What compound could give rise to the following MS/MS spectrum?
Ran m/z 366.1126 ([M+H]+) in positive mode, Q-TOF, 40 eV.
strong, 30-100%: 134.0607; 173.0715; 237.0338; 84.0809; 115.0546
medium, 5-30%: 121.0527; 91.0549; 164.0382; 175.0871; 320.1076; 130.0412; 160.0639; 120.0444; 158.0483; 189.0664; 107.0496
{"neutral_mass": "365.1045", "precursor_ion": "C16H20N3O5S+", "fragments": "237.0338 C10H9N2O3S+; 173.0715 C10H9N2O+; 164.0382 C5H10NO3S+; 91.0549 C7H7+; 84.0809 C5H10N+", "diagnostic_ions": "84.0809 = tetrahydropyridinium (piperidine type)", "formula": "C16H19N3O5S", "rdbe": "9", "groups": "carboxylic acid, methoxy, sulfonamide, benzene ring, piperidine, pyrazole", "smiles": "O=S(=O)(c1cnn(-c2ccccc2OC)c1)N1CCCCC1C(=O)O"}
